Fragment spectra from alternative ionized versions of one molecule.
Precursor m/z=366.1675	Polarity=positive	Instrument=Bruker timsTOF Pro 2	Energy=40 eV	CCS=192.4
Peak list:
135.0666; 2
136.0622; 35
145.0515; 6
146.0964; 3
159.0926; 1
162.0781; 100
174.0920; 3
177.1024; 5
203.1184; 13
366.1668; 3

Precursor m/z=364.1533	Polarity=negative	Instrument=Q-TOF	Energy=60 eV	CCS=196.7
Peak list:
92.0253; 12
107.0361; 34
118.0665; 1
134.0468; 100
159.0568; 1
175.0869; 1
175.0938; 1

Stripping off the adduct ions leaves 365.1602 from 366.1675 as [M+H]+; 365.1606 from 364.1533 as [M-H]-.
{"formula": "C18H19N7O2", "fragments": "from the [M-H]- precursor, 134.0468 C5H4N5-", "smiles": "CC(C(=O)Nc1ccc2c(c1)CCN(C)C2=O)n1cnc2c(N)ncnc21"}
